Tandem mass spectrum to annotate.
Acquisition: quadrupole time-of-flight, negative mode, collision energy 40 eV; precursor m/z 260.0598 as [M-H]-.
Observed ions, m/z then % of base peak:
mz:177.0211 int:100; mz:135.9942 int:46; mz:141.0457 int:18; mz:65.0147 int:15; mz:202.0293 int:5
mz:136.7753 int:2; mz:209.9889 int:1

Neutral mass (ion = [M-H]-): 260.0598 + 1.0073 = 261.0671 Da.
28 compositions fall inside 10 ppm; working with C13H12ClN3O (+0.7 ppm; RDBE 9).
So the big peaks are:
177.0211 C9H6ClN2-, loss of C4H5NO
141.0457 C9H5N2-, loss of C4H6ClNO
65.0147 C3HN2-, loss of C10H10ClNO
Portions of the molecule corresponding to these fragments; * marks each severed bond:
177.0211 *c1cc(-c2ccc(Cl)cc2)n[nH]1
141.0457 *c1ccc(-c2cc(*)[nH]n2)cc1
65.0147 *c1cc(*)[nH]n1
Identified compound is 3-(4-chlorophenyl)-N-cyclopropyl-1H-pyrazole-5-carboxamide; C13H12ClN3O; O=C(NC1CC1)c1cc(-c2ccc(Cl)cc2)n[nH]1
